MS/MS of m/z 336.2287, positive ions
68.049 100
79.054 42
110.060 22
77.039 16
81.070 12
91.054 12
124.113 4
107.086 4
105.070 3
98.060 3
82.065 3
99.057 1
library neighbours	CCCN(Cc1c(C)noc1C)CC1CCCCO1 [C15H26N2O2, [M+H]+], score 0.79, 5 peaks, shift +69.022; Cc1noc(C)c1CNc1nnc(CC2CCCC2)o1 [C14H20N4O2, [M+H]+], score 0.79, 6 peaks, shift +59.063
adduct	[M+H]+
formula	C18H29N3O3
fragments	124.113 C8H14N+; 110.060 C6H8NO+; 107.086 C8H11+; 91.054 C7H7+; 81.070 C6H9+; 79.054 C6H7+; 77.039 C6H5+; 68.049 C4H6N+
name	1-[(3,5-dimethyl-1,2-oxazol-4-yl)methyl]-3-{3-ethoxyspiro[3.4]octan-1-yl}-1-methylurea
smiles	CCOC1CC(NC(=O)N(C)Cc2c(C)noc2C)C12CCCC2
instrument	Bruker timsTOF Pro 2
collision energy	60 eV
ccs	179.9
